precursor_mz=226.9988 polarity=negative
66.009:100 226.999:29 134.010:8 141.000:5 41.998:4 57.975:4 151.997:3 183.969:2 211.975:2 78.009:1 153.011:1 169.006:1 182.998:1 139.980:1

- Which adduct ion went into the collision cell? [M-H]-
- Assigned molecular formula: C5H4N6O3S
- Propose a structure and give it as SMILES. CSc1nc2nnc([N+](=O)[O-])c(=O)n2[nH]1
- Compound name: Riamilovir
- Which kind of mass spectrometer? Orbitrap ID-X
- Which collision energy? NCE 30%
